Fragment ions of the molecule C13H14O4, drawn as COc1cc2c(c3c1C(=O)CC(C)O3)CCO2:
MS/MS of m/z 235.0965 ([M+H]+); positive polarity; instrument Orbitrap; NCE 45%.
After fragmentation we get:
193.0497 (100, C10H9O4+), 178.0264 (83, C9H6O4+), 235.0967 (83, C13H15O4+), 220.0733 (82, C12H12O4+), 205.0497 (54, C11H9O4+), 150.0312 (23, C8H6O3+), 179.0342 (19, C9H7O4+), 69.0334 (15, C4H5O+), 191.0703 (8, C11H11O3+), 108.0205 (7, C6H4O2+), 163.0753 (6, C10H11O2+), 219.0654 (5, C12H11O4+), 202.0627 (4, C12H10O3+), 193.0852 (4, C11H13O3+), 179.0707 (4, C10H11O3+), 217.0864 (4, C13H13O3+), 192.0421 (3, C10H8O4+), 176.0472 (3, C10H8O3+), 135.0804 (2, C9H11O+)
